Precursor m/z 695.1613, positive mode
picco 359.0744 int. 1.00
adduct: [2M+Na]+
formula: C14H16ClF3N2O2
precursor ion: C28H32Cl2F6N4NaO4+
instrument: Bruker timsTOF Pro 2
collision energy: 20/40/60 eV combined
ccs: 239.2
